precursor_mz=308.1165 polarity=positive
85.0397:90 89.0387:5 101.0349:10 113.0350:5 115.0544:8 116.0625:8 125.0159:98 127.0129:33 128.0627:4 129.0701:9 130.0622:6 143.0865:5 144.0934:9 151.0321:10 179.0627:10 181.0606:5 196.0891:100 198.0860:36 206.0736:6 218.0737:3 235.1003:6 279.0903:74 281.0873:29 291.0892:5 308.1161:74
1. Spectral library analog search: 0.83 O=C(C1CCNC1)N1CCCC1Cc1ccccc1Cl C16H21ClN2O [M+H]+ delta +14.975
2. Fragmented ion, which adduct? [M+H]+
3. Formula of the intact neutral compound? C15H18ClN3O2
4. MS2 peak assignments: 196.0891 C11H15ClN+; 125.0159 C7H6Cl+; 85.0397 C3H5N2O+
5. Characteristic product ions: 125.0159 = chlorobenzyl
6. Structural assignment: c1cccc(Cl)c1CC1CCCN1C(=O)C1CNC(=O)N1
7. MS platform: Bruker timsTOF Pro 2
8. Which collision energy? 20/40/60 eV combined
9. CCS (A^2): 166.3
